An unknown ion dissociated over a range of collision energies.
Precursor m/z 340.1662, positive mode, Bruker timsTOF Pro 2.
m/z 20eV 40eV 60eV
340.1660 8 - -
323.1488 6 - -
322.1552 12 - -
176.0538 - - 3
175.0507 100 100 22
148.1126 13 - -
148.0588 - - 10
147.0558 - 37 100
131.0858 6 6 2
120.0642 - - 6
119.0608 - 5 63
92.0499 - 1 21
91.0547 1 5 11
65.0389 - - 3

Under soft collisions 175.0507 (C9H7N2O2+) leads; under hard collisions 147.0558 (C8H7N2O+) leads.
Precursor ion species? [M+H]+. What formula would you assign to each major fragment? 322.1552 C19H20N3O2+; 175.0507 C9H7N2O2+; 148.1126 C10H14N+; 147.0558 C8H7N2O+; 119.0608 C7H7N2+; 91.0547 C7H7+. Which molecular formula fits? C19H21N3O3. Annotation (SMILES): CC(NC(=O)c1ccc2[nH]c(=O)n(C)c2c1)C(O)Cc1ccccc1.
